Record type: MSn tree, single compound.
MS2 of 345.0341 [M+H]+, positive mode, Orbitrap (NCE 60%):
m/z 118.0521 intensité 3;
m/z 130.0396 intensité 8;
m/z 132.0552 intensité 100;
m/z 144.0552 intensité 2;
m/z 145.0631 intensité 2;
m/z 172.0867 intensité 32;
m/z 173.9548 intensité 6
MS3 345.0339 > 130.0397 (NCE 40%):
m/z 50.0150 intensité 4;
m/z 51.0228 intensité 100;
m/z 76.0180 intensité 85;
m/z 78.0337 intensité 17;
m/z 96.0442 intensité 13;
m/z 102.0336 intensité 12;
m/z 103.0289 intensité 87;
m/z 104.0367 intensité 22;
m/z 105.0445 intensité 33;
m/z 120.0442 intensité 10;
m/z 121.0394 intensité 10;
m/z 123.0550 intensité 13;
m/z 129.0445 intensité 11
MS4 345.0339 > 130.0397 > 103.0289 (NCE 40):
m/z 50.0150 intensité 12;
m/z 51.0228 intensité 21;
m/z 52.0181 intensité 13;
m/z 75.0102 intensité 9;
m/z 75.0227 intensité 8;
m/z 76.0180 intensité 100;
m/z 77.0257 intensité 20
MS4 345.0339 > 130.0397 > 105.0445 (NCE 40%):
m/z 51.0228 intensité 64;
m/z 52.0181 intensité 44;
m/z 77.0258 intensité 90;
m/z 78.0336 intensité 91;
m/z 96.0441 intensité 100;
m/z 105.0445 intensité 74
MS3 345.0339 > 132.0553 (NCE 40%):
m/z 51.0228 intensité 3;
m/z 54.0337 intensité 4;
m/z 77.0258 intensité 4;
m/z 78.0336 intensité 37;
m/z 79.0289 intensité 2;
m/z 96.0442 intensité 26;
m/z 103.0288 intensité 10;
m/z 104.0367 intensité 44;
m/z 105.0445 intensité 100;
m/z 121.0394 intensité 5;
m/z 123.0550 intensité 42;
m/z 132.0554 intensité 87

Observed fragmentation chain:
C15H14BrN4O+ -(C8H10BrNO)-> C7H4N3+ -(CHN)-> C6H3N2+
C15H14BrN4O+ -(C8H8BrNO)-> C7H6N3+
formula: C15H13BrN4O
smiles: N#Cc1cc(N2CCC(Oc3ccncc3Br)C2)ccn1
name: 4-{3-[(3-bromopyridin-4-yl)oxy]pyrrolidin-1-yl}pyridine-2-carbonitrile
